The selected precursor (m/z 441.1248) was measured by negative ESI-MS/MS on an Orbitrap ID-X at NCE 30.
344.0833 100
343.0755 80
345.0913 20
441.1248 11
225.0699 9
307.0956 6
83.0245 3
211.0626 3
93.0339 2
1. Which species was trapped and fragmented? [M-H]-
2. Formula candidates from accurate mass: C14H28F2O11S (+0.1 ppm), C13H30Cl2FN4O5P (+1.3 ppm), C21H22N4O5S (+2.2 ppm), C24H18F4N2O2 (+3.7 ppm), C23H20F2N2O5 (-4.4 ppm); 138 CHNOPSFCl formulas within 5 ppm
3. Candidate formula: C21H22N4O5S
4. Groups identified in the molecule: amide, sulfonamide, benzene ring
5. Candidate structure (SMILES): Cc1nc(COc2ccc(C(=O)Nc3ccc(S(=O)(=O)N(C)C4CC4)cc3)cc2)no1
